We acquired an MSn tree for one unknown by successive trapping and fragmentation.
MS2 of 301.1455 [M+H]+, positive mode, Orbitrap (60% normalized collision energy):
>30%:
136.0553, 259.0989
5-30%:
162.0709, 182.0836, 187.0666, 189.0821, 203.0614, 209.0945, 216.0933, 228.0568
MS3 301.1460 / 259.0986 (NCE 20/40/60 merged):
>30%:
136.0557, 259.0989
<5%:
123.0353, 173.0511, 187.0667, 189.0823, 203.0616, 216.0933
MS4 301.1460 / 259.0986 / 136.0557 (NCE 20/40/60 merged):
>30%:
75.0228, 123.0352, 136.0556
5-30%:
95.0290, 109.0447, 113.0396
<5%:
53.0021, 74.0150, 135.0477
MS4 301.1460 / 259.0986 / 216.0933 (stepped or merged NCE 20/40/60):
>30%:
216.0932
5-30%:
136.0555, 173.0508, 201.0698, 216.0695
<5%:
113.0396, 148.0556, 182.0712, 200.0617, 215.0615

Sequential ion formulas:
C16H18FN4O+, minus C3H6 gives C13H12FN4O+, minus CHNO gives C12H11FN3+
{"formula": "C16H17FN4O", "smiles": "Cc1nnc(OC(C)C)c2nn(-c3ccccc3F)c(C)c12"}
